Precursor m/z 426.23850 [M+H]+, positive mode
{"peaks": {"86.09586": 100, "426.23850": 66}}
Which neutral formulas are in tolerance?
C22H33F2N3OS (0.0 ppm), C24H31N3O4 (-0.5 ppm), C17H28FN9O3 (+3.1 ppm), C17H28F5N7 (-3.3 ppm), C25H27N7 (-3.7 ppm); 40 CHNOPSFCl formulas within 5 ppm
What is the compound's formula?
C24H31N3O4
Putative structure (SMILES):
N(CC)(CC)CC(=O)N1N=C(c2ccc(OC)cc2)CC1c1cccc(OC)c1OC
Instrument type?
Orbitrap ID-X
CE:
NCE 20
